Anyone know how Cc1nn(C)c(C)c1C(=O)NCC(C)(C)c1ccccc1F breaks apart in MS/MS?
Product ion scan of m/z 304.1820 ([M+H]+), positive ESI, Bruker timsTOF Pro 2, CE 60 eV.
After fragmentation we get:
+++ (30-100%):
109.045 [C7H6F+] 110.084 [C6H10N2+] 137.071 [C7H9N2O+]
++ (5-30%):
83.030 94.065 [C6H8N+] 95.061 103.055 [C8H7+] 109.076 [C6H9N2+] 111.092 [C6H11N2+] 135.056 [C7H7N2O+]
+ (0-5%):
70.066 [C4H8N+] 82.066 [C5H8N+]
Ion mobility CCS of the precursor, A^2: 175.2
